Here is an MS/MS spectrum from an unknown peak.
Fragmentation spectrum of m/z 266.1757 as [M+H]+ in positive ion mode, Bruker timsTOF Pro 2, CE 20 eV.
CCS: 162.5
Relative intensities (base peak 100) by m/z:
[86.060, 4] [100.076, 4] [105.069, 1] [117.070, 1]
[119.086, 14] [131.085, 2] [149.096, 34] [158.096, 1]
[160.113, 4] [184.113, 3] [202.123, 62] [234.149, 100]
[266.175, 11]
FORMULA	C15H23NO3
SMILES	C1COC(c2ccccc2C)CN1CC(OC)OC
